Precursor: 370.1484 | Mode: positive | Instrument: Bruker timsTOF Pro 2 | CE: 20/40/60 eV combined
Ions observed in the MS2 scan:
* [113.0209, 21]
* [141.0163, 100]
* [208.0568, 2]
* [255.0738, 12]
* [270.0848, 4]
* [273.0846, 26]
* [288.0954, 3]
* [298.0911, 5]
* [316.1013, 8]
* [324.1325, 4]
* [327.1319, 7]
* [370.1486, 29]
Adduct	[M+H]+
Precursor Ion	C19H18F2N5O+
Formula	C19H17F2N5O
Rdbe	13
Groups	amide; benzene ring; aryl fluoride
Smiles	Cc1cccc(-c2nnnn2C2CC2C)c1NC(=O)c1cc(F)ccc1F
